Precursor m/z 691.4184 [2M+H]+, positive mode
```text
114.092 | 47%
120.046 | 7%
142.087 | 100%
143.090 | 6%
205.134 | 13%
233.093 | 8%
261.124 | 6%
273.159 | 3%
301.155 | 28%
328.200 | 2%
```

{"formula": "C19H27N3O3", "fragments": "301.155 C17H21N2O3+; 142.087 C7H12NO2+; 114.092 C6H12NO+", "smiles": "CCNC(=O)CCCC(=O)Nc1ccc(C(=O)NC2CCCC2)cc1", "instrument": "Bruker timsTOF Pro 2", "collision_energy": "60 eV", "ccs": "273.4"}
